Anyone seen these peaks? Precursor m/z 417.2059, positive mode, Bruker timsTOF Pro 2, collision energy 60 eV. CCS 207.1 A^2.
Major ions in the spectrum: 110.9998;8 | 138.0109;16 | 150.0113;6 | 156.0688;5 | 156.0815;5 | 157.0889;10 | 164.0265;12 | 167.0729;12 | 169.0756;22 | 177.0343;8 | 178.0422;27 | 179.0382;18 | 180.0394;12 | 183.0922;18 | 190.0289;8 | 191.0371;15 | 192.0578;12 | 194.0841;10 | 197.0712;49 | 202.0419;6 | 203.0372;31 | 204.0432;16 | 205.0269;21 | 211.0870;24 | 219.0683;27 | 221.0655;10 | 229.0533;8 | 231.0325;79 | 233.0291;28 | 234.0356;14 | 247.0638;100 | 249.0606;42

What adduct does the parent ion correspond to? [M+H]+. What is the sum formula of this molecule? C22H29ClN4O2. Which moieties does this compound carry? amide; benzene ring; piperidine; pyrazole; aryl chloride. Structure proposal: CC(C)C(=O)N1CCC(NC(=O)c2cnn(-c3cccc(Cl)c3)c2C(C)C)CC1.
